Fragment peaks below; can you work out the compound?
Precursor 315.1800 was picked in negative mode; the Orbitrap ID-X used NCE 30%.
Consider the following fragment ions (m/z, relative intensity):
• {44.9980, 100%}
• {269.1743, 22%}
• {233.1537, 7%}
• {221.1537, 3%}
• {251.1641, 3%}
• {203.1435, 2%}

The [M+HCOO]- assignment implies a neutral mass of 315.1800 - 44.9982 = 270.1818 Da.
Tolerance 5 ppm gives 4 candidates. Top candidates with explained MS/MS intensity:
C16H27FS +0.2 ppm, 82%
C8H23FN6O3 +0.9 ppm, 77%
C13H25F3O2 +4.2 ppm, 73%
C15H26O4 -4.9 ppm, 93%
Unlike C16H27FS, C15H26O4 can explain m/z 251.1641, namely as C15H23O3-.
Fragment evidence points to C15H26O4; deviation -4.9 ppm, 3 rings plus double bonds.
Key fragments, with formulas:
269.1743 C15H25O4-, loss of formic acid from the adduct (CH2O2)
233.1537 C15H21O2-, loss of CH6O4
To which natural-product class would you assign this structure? Terpenoids; Sesquiterpenoids
Give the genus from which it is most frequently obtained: Aspergillus
So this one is 12-Hydroxy-6-epi-albrassitriol, C15H26O4, with SMILES CC1(C)CCCC2(C)C1C(O)C=C(CO)C2(O)CO.
Configuration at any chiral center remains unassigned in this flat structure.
